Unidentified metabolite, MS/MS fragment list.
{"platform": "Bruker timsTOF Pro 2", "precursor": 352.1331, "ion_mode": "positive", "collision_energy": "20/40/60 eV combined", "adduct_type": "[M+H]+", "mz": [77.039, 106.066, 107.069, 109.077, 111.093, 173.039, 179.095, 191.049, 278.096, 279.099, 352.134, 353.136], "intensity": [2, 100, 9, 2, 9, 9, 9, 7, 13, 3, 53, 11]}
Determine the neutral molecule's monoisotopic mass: 351.1253. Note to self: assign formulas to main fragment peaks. 278.096 C13H16N3O2S+, 179.095 C10H13NO2+, 111.093 C6H11N2+, 106.066 C7H8N+. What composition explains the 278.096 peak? C13H16N3O2S+. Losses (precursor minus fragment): C3H6O2 (C3H6O2 (methyl acetate or propionic acid)) to 278.096. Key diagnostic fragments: 77.039 = phenyl. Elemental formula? C16H21N3O4S. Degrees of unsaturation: 8. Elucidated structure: CCn1cc(S(=O)(=O)Nc2ccc(CC(C)C(=O)O)cc2)nc1C.
